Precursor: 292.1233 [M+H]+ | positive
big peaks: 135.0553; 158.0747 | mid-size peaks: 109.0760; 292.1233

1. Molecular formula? C13H17N5OS
2. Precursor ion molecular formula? C13H18N5OS+
3. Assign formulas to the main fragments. 158.0747 C6H12N3S+; 135.0553 C7H7N2O+; 109.0760 C6H9N2+
4. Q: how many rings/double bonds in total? 8
5. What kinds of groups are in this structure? urea; pyridine
6. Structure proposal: CC(C)(C)c1nsc(NC(=O)NCc2cccnc2)n1
7. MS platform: Orbitrap ID-X
8. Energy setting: 20% (normalized)
